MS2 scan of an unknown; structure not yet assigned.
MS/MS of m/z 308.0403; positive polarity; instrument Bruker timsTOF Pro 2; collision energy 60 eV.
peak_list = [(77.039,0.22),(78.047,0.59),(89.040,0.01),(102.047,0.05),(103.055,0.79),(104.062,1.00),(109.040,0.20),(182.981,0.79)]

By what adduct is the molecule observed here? [M+H]+
Neutral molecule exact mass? 307.0320
Proposed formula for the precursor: C13H15BrN3O+
Dominant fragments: 182.981 C8H8Br+; 109.040 C5H5N2O+; 104.062 C8H8+; 103.055 C8H7+; 77.039 C6H5+
What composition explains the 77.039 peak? C6H5+
Name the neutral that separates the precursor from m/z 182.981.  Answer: C5H7N3O
Peaks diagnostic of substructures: 77.039 = phenyl
Write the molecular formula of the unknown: C13H14BrN3O
From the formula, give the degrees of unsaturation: 8
Annotated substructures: amide; benzene ring; pyrazole; aryl bromide
Tentative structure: Cc1ccc(Br)cc1CNC(=O)c1cnn(C)c1
